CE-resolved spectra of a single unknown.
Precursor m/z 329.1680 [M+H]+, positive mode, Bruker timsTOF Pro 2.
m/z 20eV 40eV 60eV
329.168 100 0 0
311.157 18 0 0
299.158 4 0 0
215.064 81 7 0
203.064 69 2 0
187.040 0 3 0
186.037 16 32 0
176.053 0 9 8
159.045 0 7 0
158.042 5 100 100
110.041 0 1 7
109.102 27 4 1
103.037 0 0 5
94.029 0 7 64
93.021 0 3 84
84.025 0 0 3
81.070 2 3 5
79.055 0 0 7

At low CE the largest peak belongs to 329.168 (C16H23F2N2O3+); by high CE, 158.042 (C7H6F2NO+) is largest.
Formula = C16H22F2N2O3
Smiles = CC1CC(CCNC(=O)c2cccc(OCC(F)F)n2)CCO1
